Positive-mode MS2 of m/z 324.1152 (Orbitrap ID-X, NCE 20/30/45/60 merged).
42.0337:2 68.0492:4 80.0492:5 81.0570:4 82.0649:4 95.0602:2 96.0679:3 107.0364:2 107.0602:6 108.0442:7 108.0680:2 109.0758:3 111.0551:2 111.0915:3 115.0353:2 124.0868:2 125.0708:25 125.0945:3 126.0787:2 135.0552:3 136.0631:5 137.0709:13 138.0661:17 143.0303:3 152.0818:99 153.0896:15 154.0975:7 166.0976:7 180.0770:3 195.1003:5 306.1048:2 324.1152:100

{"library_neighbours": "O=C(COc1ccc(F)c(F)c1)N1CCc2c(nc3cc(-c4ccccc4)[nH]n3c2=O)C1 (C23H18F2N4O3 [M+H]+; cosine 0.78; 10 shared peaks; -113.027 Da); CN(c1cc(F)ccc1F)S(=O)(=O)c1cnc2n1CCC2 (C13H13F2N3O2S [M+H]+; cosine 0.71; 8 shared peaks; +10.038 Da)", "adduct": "[M+H]+", "candidate_formulas": "C15H15F2N3O3 (-0.7 ppm), C12H19ClF5NO (+1.2 ppm), C15H18ClF4N (+4.7 ppm); 29 CHNOPSFCl formulas within 5 ppm", "formula": "C15H15F2N3O3", "fragments": "153.0896 C7H11N3O+; 152.0818 C7H10N3O+; 138.0661 C6H8N3O+; 137.0709 C7H9N2O+; 125.0708 C6H9N2O+", "groups": "amide; benzene ring; pyrazole; aryl fluoride", "smiles": "Cn1[nH]c(=O)c2c1CN(C(=O)COc1cc(F)cc(F)c1)CC2"}
